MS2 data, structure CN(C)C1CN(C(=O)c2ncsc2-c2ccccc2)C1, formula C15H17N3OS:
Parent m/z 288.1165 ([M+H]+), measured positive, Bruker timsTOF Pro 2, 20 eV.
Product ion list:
strong (>30%): 84.0811 [C5H10N+],188.0171 [C10H6NOS+],288.1175 [C15H18N3OS+]
medium (5-30%): 100.0998 [C5H12N2+],233.0749 [C12H13N2OS+],243.0592 [C13H11N2OS+]
weak (<5%): 102.0917,174.0380,217.0801 [C12H13N2S+],245.0753 [C13H13N2OS+]
CCS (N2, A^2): 164.2
